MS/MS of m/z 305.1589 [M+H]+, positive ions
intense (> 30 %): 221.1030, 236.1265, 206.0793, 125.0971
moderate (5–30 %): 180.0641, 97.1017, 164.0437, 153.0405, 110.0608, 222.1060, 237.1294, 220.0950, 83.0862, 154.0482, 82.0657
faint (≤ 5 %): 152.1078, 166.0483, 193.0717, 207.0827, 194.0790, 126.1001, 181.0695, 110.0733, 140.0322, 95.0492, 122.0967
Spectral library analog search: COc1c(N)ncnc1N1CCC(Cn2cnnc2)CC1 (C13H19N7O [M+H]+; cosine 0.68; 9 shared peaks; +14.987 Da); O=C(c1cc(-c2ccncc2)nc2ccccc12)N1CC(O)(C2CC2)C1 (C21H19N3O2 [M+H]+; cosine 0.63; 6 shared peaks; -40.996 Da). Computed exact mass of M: 304.1511. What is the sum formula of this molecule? C13H19F3N4O. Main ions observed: 236.1265 C11H17F3NO+, 221.1030 C8H12F3N4+, 164.0437 C5H5F3N3+, 125.0971 C8H13O+, 97.1017 C7H13+. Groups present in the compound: amide; trifluoromethyl. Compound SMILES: N(CC(n1cncn1)C(F)(F)F)C(=O)C1C(C)(C)C1(C)C. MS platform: Bruker timsTOF Pro 2. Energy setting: 40 eV. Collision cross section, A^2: 169.4.
